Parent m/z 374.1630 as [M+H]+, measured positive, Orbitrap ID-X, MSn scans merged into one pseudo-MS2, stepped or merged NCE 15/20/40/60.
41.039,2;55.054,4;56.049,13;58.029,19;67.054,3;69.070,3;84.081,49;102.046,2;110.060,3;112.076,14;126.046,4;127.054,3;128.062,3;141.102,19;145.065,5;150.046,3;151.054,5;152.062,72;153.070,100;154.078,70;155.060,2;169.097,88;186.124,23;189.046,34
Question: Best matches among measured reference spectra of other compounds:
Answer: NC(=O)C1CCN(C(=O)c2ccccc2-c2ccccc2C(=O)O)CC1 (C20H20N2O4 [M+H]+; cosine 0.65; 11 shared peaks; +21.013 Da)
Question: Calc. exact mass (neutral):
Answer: 373.1557
Question: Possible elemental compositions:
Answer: C20H24ClN3O2 (+0.1 ppm), C15H25Cl2N7 (+2.3 ppm), C19H29Cl2NO2 (-4.9 ppm); 36 CHNOPSFCl formulas within 5 ppm
Question: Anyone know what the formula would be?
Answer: C20H24ClN3O2
Question: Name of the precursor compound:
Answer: N1-[1-(4-chloronaphthalen-1-yl)ethyl]-N3-methylpiperidine-1,3-dicarboxamide
Question: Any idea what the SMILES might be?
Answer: CNC(=O)C1CCCN(C(=O)NC(C)c2ccc(Cl)c3ccccc23)C1
